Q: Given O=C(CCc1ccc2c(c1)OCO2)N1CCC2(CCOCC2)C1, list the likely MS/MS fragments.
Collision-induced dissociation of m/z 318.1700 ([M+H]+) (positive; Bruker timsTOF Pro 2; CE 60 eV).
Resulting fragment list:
77.0390 [25%](C6H5+) 79.0547 [9%](C6H7+) 91.0547 [2%](C7H7+) 105.0339 [12%](C7H5O+) 135.0443 [100%](C8H7O2+)
142.1229 [7%](C8H16NO+)
